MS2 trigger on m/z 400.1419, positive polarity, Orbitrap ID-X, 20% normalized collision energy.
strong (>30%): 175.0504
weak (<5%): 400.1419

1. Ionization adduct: [M+H]+
2. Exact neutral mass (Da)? 399.1350
3. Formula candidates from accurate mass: C21H22ClN3O3 (-0.9 ppm), C17H20F3N5OS (+1.4 ppm), C15H23ClN7O2P (+1.7 ppm), C10H24ClF2N5O7 (+3.5 ppm); 67 CHNOPSFCl formulas within 5 ppm
4. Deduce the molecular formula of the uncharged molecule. C21H22ClN3O3
5. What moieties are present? amide, benzene ring, imidazole, aryl chloride
6. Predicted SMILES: Cn1c(=O)[nH]c2ccc(C(=O)NCC3(c4ccccc4Cl)CCOCC3)cc21
